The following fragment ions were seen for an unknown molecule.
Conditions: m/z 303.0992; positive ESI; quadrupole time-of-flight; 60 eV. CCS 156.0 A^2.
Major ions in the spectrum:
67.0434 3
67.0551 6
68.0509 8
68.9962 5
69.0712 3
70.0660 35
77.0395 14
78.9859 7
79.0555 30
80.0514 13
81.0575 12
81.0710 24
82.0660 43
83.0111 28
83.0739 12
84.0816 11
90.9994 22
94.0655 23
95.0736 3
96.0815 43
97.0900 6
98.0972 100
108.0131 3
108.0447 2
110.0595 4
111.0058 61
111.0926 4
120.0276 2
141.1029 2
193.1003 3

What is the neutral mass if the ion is [M+H]+? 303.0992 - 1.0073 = 302.0919 Da.
Got 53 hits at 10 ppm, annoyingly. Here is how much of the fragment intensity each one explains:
C12H15FN2O6 +1.7 ppm, 99%
C10H17F3N2O3S +2.4 ppm, 100%
C13H16F2N2O2S +6.2 ppm, 100%
Same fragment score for C10H17F3N2O3S and C13H16F2N2O2S; reported formula C10H17F3N2O3S (error +2.4 ppm, RDBE 2).
Key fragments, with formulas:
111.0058 C3H2F3O+, loss of C7H16N2O2S
98.0972 C6H12N+, loss of C4H6F3NO3S
96.0815 C6H10N+, loss of C4H8F3NO3S
82.0660 C5H8N+, loss of C5H10F3NO3S
70.0660 C4H8N+, loss of C6H10F3NO3S
Final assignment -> N-{[1-(3,3,3-trifluoropropanoyl)piperidin-3-yl]methyl}methanesulfonamide, C10H17F3N2O3S, CS(=O)(=O)NCC1CCCN(C(=O)CC(F)(F)F)C1
Similar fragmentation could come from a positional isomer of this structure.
